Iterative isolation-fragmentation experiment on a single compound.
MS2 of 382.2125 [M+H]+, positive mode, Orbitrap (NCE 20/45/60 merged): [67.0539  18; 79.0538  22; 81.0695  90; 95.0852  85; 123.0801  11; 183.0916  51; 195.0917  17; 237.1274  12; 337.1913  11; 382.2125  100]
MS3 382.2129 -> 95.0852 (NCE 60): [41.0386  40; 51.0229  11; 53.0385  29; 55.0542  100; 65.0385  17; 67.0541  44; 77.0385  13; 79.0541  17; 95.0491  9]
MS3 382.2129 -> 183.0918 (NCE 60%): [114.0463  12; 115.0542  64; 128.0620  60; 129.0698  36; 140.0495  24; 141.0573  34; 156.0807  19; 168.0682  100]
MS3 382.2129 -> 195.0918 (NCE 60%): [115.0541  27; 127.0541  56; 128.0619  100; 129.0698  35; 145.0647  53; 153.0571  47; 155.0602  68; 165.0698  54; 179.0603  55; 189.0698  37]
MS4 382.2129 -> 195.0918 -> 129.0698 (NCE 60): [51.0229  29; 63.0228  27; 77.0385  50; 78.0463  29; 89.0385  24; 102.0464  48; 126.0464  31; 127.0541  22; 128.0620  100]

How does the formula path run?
C22H28N3O3+ -(C15H17N3O3)-> C7H11+
C22H28N3O3+ -(C10H17NO3)-> C12H11N2+
C22H28N3O3+ -(C9H17NO3)-> C13H11N2+ -(C3H2N2)-> C10H9+
What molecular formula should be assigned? C22H27N3O3. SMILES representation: COC(=O)CC1CCC(c2ccc(-c3nc(C(N)=O)c(C)nc3C)cc2)CC1.
